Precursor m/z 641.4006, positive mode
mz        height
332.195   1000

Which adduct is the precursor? [2M+Na]+. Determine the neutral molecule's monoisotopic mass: 309.2052. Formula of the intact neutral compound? C16H27N3O3. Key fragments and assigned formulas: 332.195 C16H27N3NaO3+. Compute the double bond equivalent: 5. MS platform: Bruker timsTOF Pro 2. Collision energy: 20/40/60 eV combined. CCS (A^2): 269.5.
